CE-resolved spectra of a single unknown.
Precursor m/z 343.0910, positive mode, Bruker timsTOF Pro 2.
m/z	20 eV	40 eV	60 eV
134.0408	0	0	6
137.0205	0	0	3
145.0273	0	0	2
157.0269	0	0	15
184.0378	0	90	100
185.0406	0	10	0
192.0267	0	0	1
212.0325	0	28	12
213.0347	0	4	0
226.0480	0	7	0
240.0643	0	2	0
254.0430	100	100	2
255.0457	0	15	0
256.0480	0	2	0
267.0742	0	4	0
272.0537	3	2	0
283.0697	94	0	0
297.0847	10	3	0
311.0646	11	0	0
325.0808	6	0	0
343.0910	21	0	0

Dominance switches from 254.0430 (C12H7F3NO2+) to 184.0378 (C9H5F3N+) across the collision energy range.
Question: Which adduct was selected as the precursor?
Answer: [M+H]+
Question: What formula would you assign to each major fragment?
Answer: 311.0646 C14H10F3N2O3+; 297.0847 C14H12F3N2O2+; 283.0697 C13H10F3N2O2+; 254.0430 C12H7F3NO2+; 212.0325 C10H5F3NO+; 184.0378 C9H5F3N+
Question: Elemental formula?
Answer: C15H13F3N2O4
Question: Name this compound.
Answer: methyl 2-({5-methyl-2-[3-(trifluoromethyl)phenyl]-1,3-oxazol-4-yl}formamido)acetate
Question: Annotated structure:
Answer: COC(=O)CNC(=O)c1nc(-c2cccc(C(F)(F)F)c2)oc1C
